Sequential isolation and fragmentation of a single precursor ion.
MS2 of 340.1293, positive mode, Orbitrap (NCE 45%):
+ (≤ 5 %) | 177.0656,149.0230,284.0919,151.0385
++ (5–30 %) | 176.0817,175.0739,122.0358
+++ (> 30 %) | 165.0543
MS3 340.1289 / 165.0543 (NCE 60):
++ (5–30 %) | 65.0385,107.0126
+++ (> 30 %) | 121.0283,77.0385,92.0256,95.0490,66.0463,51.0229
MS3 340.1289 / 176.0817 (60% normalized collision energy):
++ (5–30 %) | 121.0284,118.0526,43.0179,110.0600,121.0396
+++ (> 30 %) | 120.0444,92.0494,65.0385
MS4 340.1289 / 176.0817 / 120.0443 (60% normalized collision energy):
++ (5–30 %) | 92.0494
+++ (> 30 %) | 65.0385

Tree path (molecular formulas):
C18H18N3O4+, minus C9H9N3O gives C9H9O3+
C18H18N3O4+, minus C9H8O3 gives C9H10N3O+, minus C2H4N2 gives C7H6NO+
ADDUCT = [M+H]+
FORMULA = C18H17N3O4
SMILES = COc1cccc(C(=O)Nc2ccc(-c3nnc(C)o3)cc2)c1OC
